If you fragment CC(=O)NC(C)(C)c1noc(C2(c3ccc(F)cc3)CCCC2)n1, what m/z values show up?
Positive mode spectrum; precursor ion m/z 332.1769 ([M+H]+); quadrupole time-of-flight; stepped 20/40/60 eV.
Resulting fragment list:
83.0304 2
100.0765 15 C5H10NO+
109.0457 100 C7H6F+
163.0926 60 C11H12F+
273.1407 78 C16H18FN2O+
290.1669 21 C16H21FN3O+
332.1782 53 C18H23FN3O2+
